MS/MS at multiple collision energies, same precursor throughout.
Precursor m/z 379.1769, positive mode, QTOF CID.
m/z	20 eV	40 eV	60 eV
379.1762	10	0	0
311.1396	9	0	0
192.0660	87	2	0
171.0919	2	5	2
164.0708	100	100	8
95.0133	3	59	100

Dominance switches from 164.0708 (C9H10NO2+) to 95.0133 (C5H3O2+) across the collision energy range.
1. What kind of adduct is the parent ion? [M+H]+
2. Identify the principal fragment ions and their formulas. 192.0660 C10H10NO3+, 164.0708 C9H10NO2+, 95.0133 C5H3O2+
3. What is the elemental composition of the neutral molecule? C21H22N4O3
4. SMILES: O=C(NCc1ccc(Cn2cccn2)cc1)C1CCCN1C(=O)c1ccco1
